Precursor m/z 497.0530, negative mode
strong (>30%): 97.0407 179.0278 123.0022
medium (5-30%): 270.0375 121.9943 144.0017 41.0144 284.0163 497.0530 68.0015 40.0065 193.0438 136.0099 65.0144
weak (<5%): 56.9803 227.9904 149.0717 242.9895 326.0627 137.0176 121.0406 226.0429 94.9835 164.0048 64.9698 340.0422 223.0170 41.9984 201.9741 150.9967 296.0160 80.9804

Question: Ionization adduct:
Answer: [M-H]-
Question: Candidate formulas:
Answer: C14H25Cl2F5N2O3S2 (-0.2 ppm), C20H20ClFN4O4S2 (+0.9 ppm), C26H10ClF3N6 (-1.0 ppm), C15H20FN4O10PS (-3.8 ppm); 297 CHNOPSFCl formulas within 5 ppm
Question: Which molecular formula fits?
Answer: C20H20ClFN4O4S2
Question: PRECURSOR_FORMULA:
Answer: C20H19ClFN4O4S2-
Question: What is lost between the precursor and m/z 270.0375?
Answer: C10H7ClFNO2
Question: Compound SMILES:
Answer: c1cc(F)c(Cl)cc1NC(=O)C1CCCN(S(=O)(=O)c2cc(-c3noc(CC)n3)cs2)C1
Question: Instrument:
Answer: Orbitrap ID-X, MSn scans merged into one pseudo-MS2
Question: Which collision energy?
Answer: NCE 20/40/45/60 merged
